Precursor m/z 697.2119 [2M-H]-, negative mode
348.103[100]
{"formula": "C16H19N3O4S", "precursor_ion": "C32H37N6O8S2-", "rdbe": "9", "instrument": "Bruker timsTOF Pro 2", "collision_energy": "20 eV", "ccs": "249.1"}
